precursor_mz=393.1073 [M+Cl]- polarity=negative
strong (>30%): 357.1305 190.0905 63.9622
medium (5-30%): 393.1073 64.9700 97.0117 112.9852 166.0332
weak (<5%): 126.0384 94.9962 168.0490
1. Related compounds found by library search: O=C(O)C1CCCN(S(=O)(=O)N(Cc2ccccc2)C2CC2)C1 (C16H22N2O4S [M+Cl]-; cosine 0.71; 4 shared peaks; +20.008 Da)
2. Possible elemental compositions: C14H28FO5PS (0.0 ppm), C10H27N6O2PS2 (+1.2 ppm), C16H26N2O3S2 (-1.6 ppm), C24H22OS (-3.5 ppm), C13H27FN2O4S2 (-4.8 ppm); 41 CHNOPSFCl formulas within 5 ppm
3. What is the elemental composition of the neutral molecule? C16H26N2O3S2
4. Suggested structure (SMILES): CC(=O)NCCc1ccc(S(=O)(=O)NC2CCCCCCC2)s1
5. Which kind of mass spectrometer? Orbitrap ID-X, MSn scans merged into one pseudo-MS2
6. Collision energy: stepped or merged NCE 15/20/40/60
